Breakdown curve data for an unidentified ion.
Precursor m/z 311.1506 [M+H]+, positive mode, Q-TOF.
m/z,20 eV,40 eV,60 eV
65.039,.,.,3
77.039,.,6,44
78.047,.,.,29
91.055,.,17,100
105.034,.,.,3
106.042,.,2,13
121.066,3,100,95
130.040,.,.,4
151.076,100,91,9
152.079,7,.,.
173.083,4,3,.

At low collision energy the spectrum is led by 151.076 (C9H11O2+); at high energy, 91.055 (C7H7+) takes over.
Formula: C17H18N4O2
Smiles: COc1ccc(CN(C)c2ccc3nccnc3n2)c(OC)c1
